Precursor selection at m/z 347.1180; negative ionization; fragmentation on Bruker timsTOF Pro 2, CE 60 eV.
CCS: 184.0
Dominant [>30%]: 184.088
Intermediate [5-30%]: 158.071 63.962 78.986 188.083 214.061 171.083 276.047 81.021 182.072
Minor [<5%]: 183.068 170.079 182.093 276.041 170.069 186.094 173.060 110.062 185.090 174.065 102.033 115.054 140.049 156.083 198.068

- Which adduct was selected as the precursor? [M-H]-
- Neutral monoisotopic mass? 348.1256
- Looking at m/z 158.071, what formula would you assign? C9H8N3-
- Molecular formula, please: C16H20N4O3S
- Hydrogen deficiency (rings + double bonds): 9
- Please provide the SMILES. Cc1ccccc1-c1nnc(S(=O)(=O)CC(=O)N(C)C2CC2)n1C
